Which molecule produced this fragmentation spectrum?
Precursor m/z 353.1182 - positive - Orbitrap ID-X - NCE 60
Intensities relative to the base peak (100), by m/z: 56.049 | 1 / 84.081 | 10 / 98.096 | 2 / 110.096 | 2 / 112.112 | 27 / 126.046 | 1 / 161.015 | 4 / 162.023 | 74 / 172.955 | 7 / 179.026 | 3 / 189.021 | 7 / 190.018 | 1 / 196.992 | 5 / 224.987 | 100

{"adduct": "[M+H]+", "formula": "C18H22Cl2N2O", "smiles": "CCN1CCCC1CNCc1ccc(-c2cc(Cl)ccc2Cl)o1", "name": "1-[5-(2,5-dichlorophenyl)furan-2-yl]-N-[(1-ethylpyrrolidin-2-yl)methyl]methanamine"}
